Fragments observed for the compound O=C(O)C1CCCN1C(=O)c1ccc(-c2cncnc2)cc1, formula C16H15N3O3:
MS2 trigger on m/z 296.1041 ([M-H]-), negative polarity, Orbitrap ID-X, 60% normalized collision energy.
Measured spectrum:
40.0189=4[C2H2N-] 41.9982=2[CNO-] 43.0186=2[C2H3O-] 68.0502=2[C4H6N-] 79.0295=3[C4H3N2-] 96.0449=13[C5H6NO-] 155.0608=40[C10H7N2-] 169.0762=4 173.0713=100 194.0716=10[C12H8N3-] 196.0871=13[C12H10N3-] 222.0665=23[C13H8N3O-]
